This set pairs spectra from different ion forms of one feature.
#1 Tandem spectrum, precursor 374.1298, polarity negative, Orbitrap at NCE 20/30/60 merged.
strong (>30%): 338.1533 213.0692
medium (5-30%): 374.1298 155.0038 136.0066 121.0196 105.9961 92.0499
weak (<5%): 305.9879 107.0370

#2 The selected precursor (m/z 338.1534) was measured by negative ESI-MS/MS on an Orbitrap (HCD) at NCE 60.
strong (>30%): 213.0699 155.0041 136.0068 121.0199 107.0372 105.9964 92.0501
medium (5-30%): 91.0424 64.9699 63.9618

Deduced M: 339.1604 from 374.1298 as [M+Cl]-, 339.1607 from 338.1534 as [M-H]-.
FORMULA	C16H25N3O3S
FRAGMENTS	from the [M+Cl]- precursor, 338.1533 C16H24N3O3S-, 121.0196 C3H7NO2S-, 105.9961 C2H4NO2S-, 92.0499 C6H6N-
SMILES	CC(C)NS(=O)(=O)c1ccc(NC(=O)NC2CCCCC2)cc1
NAME	4-{[(cyclohexylamino)carbonyl]amino}-N-isopropylbenzenesulfonamide
